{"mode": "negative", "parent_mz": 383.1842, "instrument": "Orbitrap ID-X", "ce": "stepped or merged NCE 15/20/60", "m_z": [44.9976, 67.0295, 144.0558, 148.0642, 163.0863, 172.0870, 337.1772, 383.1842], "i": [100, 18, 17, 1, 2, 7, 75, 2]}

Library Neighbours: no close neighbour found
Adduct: [M+HCOO]-
Neutral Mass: 338.1855
Formula: C18H22N6O
Neutral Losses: CH2O2 (formic acid from the adduct) to 337.1772
Smiles: Cc1nn(C)c(C)c1CCC(=O)NCc1ccc(-n2ccnc2)nc1
